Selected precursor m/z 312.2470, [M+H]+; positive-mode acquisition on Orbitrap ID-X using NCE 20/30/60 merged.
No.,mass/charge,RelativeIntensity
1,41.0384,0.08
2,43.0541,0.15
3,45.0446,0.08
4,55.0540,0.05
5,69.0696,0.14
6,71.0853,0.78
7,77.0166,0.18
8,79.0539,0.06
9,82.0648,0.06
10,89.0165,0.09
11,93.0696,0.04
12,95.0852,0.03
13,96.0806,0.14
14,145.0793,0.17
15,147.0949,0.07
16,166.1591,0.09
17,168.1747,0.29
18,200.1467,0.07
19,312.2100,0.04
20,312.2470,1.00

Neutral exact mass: 311.2395
Elemental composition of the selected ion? C17H34N3S+
Fragment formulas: 168.1747 C11H22N+; 166.1591 C11H20N+; 145.0793 C6H13N2S+; 96.0806 C6H10N+; 89.0165 C2H5N2S+; 71.0853 C5H11+; 69.0696 C5H9+; 43.0541 C3H7+
Which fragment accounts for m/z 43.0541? C3H7+
What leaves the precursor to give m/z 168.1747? C6H12N2S
Elemental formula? C17H33N3S
Rings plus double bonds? 3
Give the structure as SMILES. CCC(C)(C)C1CCC2(CC1)N=C(S)N(CCC(C)C)N2
